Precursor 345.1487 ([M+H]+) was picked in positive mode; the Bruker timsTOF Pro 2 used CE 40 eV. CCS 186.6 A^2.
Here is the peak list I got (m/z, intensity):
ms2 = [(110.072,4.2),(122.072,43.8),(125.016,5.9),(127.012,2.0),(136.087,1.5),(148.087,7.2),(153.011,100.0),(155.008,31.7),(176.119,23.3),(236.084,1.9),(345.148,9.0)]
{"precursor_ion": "C18H22ClN4O+", "diagnostic_ions": "125.016 = chlorobenzyl", "formula": "C18H21ClN4O", "smiles": "Cc1cc(N2CCC(NC(=O)c3cccc(C)c3Cl)CC2)ncn1"}
